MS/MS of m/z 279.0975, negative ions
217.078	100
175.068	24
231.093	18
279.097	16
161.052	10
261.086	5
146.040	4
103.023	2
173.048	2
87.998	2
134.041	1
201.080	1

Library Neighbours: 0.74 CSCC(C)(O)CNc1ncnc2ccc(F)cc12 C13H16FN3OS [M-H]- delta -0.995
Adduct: [M-H]-
Neutral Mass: 280.1046
Candidate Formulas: C14H17FN2OS (+0.8 ppm), C12H19F2O3P (+2.8 ppm), C14H20N2S2 (-7.2 ppm); 27 CHNOPSFCl formulas within 10 ppm
Formula: C14H17FN2OS
Smiles: CSCC(C)(O)CNc1ccc2ccc(F)cc2n1
Instrument: Bruker timsTOF Pro 2
Collision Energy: 20/40/60 eV combined
Ccs: 163.7
